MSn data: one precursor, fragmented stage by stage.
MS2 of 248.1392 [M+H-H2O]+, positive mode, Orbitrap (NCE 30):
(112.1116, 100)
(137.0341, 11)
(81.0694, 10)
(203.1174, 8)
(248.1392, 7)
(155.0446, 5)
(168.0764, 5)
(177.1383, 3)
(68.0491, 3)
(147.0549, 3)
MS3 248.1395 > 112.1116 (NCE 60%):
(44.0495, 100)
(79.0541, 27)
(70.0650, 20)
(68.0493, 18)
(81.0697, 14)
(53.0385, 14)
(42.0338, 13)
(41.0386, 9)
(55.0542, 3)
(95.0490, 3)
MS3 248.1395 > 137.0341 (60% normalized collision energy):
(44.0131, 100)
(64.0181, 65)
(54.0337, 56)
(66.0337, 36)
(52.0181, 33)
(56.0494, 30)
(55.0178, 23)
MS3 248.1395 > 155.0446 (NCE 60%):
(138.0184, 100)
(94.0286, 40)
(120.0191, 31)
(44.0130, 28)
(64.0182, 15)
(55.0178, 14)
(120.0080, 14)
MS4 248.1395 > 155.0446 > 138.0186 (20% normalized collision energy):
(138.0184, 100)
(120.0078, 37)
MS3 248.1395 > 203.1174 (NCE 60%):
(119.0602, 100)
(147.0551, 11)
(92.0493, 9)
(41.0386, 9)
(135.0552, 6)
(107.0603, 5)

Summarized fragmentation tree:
C13H18N3O2+ -(C6H4N2O2)-> C7H14N+
C13H18N3O2+ -(C7H13N)-> C6H5N2O2+
C13H18N3O2+ -(CH3NO)-> C12H15N2O+
- Neutral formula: C13H19N3O3
- What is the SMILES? CN(CC1(O)CCCC1)C(=O)c1cc(C(N)=O)c[nH]1
- Library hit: N2-[(1-hydroxycyclopentyl)methyl]-N2-methyl-1H-pyrrole-2,4-dicarboxamide
